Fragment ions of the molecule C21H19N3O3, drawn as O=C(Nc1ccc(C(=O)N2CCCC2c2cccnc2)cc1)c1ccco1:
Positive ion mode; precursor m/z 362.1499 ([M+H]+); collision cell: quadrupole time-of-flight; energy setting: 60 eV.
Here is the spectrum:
80.050;2.4 [C5H6N+]  93.034;15.8  94.031;6.4 [C5H4NO+]  95.013;100.0 [C5H3O2+]  117.058;5.1 [C8H7N+]  118.065;2.4 [C8H8N+]  120.045;2.7 [C7H6NO+]  121.029;78.6  130.065;5.8 [C9H8N+]  132.081;2.0 [C9H10N+]  147.093;5.7 [C9H11N2+]  149.108;4.4 [C9H13N2+]  186.056;2.1 [C11H8NO2+]  214.050;9.4 [C12H8NO3+]
Ion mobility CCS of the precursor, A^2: 182.6
